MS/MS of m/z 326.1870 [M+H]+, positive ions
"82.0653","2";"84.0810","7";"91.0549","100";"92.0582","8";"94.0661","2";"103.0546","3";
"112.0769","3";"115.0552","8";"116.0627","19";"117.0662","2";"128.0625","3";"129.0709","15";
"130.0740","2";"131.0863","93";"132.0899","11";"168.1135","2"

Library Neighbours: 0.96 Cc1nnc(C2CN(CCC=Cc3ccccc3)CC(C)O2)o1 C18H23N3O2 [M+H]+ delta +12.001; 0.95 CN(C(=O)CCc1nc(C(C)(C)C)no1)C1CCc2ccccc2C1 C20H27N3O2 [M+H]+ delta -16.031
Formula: C19H23N3O2
Diagnostic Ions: 91.0549 = benzyl/tropylium, 84.0810 = tetrahydropyridinium (piperidine type)
Smiles: Cc1noc(C2CCN(C(=O)C3CCCc4ccccc43)CC2)n1
Instrument: Bruker timsTOF Pro 2
Collision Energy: 60 eV
Ccs: 180.3
